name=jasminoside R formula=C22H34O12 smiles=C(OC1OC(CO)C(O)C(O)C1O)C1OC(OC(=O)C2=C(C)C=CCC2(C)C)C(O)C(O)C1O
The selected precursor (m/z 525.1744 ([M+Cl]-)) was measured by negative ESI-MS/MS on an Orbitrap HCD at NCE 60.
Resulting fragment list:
abundant (30-100%)	165.092; 191.107
less abundant (5-30%)	106.042; 121.102
low abundance (0-5%)	59.014; 93.034
